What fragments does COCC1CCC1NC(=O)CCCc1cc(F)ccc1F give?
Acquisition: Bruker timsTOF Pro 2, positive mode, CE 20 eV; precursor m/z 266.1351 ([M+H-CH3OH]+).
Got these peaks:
67.055	6	C5H7+
84.081	55	C5H10N+
127.036	15	C7H5F2+
155.067	15	C9H9F2+
183.062	40	C10H9F2O+
200.086	7	C13H11FN+
266.136	100	C15H18F2NO+
CCS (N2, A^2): 155.5
